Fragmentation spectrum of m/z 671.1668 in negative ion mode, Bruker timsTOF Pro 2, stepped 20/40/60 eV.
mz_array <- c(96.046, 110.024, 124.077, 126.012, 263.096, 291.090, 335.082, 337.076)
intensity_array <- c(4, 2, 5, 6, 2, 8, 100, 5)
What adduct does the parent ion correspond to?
[2M-H]-
Proposed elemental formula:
C16H17ClN2O4
What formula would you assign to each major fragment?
291.090 C15H16ClN2O2-; 126.012 C6H5ClN-; 124.077 C7H10NO-
Report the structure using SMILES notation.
O=C(O)C1CC1C(=O)NC1CCCN(c2ccccc2Cl)C1=O
